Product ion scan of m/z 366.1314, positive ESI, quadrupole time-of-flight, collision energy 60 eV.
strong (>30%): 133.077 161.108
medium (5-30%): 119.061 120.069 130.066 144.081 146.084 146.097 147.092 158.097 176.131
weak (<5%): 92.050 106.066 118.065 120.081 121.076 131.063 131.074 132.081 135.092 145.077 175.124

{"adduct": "[M+H]+", "candidate_formulas": "C17H23N3O2S2 (+2.6 ppm), C11H23ClF3N5OS (-6.2 ppm), C10H26ClFN5O2PS (+6.5 ppm); 96 CHNOPSFCl formulas within 10 ppm", "formula": "C17H23N3O2S2", "fragments": "176.131 C11H16N2+; 161.108 C10H13N2+; 147.092 C9H11N2+; 144.081 C10H10N+; 133.077 C8H9N2+", "rdbe": "8", "smiles": "CC1CCN(C)c2ccccc2N1Cc1csc(CS(C)(=O)=O)n1"}
